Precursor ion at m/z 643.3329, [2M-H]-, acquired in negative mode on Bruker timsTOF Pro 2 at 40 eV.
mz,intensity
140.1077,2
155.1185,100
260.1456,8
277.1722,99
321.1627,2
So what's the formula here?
C17H23FN2O3
What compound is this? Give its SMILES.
CCC(CC)(C(=O)O)C(=O)N1CC(N)C(c2cccc(F)c2)C1
